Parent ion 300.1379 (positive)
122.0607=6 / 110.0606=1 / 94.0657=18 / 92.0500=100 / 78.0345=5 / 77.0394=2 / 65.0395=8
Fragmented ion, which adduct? [M+H]+. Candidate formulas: C13H21N3O3S (+0.9 ppm), C21H17NO (-1.3 ppm), C14H14FN7 (+3.9 ppm), C10H19F2N3O5 (+4.5 ppm), C14H22NO4P (+6.6 ppm); 32 CHNOPSFCl formulas within 10 ppm. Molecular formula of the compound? C13H21N3O3S. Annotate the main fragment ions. 122.0607 C7H8NO+, 94.0657 C6H8N+, 92.0500 C6H6N+, 78.0345 C5H4N+, 65.0395 C5H5+. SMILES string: C(c1cccnc1OC)N1CCC(S(=O)(=O)NCC)C1. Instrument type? Bruker timsTOF Pro 2. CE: 60 eV. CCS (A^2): 166.6.
